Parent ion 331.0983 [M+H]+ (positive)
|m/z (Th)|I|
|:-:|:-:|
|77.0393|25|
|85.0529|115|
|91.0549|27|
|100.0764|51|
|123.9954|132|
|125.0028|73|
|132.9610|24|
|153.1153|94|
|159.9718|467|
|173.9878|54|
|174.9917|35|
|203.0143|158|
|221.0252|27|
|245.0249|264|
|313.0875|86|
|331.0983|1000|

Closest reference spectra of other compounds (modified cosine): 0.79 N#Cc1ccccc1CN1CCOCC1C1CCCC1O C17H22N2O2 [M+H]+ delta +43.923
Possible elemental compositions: C9H9F3N10O (-0.8 ppm), C15H20Cl2N2O2 (+2.5 ppm), C11H20F2N2O3S2 (+8.1 ppm), C10H18Cl2F2N6 (-8.4 ppm); 82 CHNOPSFCl formulas within 10 ppm
What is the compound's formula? C15H20Cl2N2O2
Which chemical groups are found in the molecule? alcohol, tertiary amine, pyridine, morpholine, aryl chloride
Compound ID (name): 2-{4-[(3,5-dichloropyridin-2-yl)methyl]morpholin-3-yl}cyclopentan-1-ol
Resolved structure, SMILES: OC1CCCC1C1COCCN1Cc1ncc(Cl)cc1Cl
Instrument: Bruker timsTOF Pro 2
CE: stepped 20/40/60 eV
CCS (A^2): 173.8
